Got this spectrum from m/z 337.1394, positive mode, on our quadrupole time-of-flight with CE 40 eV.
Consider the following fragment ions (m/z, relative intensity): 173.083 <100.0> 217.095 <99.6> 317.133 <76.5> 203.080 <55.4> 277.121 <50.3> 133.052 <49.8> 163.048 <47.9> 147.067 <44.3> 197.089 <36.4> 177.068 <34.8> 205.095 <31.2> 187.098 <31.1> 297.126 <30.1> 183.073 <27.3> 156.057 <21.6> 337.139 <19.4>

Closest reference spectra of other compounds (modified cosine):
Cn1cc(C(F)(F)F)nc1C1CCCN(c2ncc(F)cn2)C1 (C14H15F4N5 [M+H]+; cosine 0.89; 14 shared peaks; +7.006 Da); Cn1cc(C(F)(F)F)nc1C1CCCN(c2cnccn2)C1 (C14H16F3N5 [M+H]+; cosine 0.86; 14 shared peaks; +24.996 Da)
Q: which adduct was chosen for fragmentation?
[M+H]+
Formula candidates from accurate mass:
C17H18F6 (+2.5 ppm), C15H15F3N6 (+3.3 ppm), C9H18ClFN10O (-4.9 ppm), C16H21ClN4O2 (-9.5 ppm); 63 CHNOPSFCl formulas within 10 ppm
Candidate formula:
C15H15F3N6
Losses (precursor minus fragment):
FH (hydrogen fluoride) to 317.133
What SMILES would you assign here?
Cn1cc(C(F)(F)F)nc1C1CCCN(c2nccnc2C#N)C1
Give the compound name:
3-{3-[1-methyl-4-(trifluoromethyl)-1H-imidazol-2-yl]piperidin-1-yl}pyrazine-2-carbonitrile
